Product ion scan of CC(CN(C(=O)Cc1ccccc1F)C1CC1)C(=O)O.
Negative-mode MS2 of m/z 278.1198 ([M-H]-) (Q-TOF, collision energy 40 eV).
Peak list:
Ion m/z: 109.046 116.047 142.087 172.078
Int.: 0.10 0.09 1.00 0.10
ann: [C7H6F-] - [C7H12NO2-] -
CCS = 175.5
